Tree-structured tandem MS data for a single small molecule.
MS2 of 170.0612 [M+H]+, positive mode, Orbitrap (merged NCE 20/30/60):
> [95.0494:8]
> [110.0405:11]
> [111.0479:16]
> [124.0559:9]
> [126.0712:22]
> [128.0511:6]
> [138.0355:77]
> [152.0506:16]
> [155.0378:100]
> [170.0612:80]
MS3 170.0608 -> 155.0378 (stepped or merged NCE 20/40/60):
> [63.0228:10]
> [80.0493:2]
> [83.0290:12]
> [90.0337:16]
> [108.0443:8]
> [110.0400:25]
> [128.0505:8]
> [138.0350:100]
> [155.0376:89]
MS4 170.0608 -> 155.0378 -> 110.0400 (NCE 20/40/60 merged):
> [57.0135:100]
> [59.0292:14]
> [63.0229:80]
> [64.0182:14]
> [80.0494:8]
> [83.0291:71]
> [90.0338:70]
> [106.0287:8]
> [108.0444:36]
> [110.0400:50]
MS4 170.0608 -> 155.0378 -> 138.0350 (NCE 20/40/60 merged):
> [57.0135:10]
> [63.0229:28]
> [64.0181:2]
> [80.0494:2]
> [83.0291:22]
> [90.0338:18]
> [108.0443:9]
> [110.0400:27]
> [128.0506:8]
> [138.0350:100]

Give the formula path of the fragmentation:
C8H9FNO2+ -(CH3)-> C7H6FNO2+ -(CHO2)-> C6H5FN+
C8H9FNO2+ -(CH3)-> C7H6FNO2+ -(HO)-> C7H5FNO+
Provide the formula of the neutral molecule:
C8H8FNO2
Structure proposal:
CNc1ccc(C(=O)O)cc1F
